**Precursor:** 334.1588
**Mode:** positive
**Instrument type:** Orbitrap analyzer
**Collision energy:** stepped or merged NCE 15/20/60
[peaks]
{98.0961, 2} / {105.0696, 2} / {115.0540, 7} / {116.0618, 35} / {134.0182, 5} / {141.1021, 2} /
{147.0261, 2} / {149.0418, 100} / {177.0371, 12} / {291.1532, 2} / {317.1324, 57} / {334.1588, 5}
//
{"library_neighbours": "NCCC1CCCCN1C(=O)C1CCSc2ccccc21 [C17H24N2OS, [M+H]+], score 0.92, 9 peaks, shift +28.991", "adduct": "[M+H]+", "neutral_mass": "333.1511", "candidate_formulas": "C11H22F3N3O5 (+1.1 ppm), C17H23N3O2S (+1.3 ppm), C12H26F3N3S2 (-1.5 ppm), C14H27ClF3NS (+3.1 ppm), C22H20FNO (-4.1 ppm); 23 CHNOPSFCl formulas within 5 ppm", "formula": "C17H23N3O2S", "fragments": "317.1324 C17H21N2O2S+; 177.0371 C10H9OS+; 149.0418 C9H9S+; 134.0182 C8H6S+; 116.0618 C9H8+; 115.0540 C9H7+", "neutral_losses": "H3N (ammonia) to 317.1324", "smiles": "NC(=O)NCC1CCCN(C(=O)C2CCSc3ccccc32)C1"}
